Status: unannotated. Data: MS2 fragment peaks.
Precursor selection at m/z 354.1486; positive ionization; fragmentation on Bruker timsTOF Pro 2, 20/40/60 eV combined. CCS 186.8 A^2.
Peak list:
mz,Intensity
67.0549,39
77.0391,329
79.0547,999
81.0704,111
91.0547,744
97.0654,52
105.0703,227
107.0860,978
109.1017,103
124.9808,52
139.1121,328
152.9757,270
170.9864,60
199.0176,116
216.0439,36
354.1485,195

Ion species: [M+H]+
Neutral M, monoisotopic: 353.1409
Ion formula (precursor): C16H24N3O4S+
What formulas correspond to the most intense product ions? 107.0860 C8H11+; 91.0547 C7H7+; 79.0547 C6H7+
Give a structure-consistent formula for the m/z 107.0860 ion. C8H11+
Neutral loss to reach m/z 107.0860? C8H13N3O4S
Based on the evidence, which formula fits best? C16H23N3O4S
Q: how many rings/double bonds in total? 7
Can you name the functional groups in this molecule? amide, methoxy, carbamate, thiazole
Suggested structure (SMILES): CCOC(=O)Nc1scnc1C(=O)NC1C(C)C(OC)C12CCC2
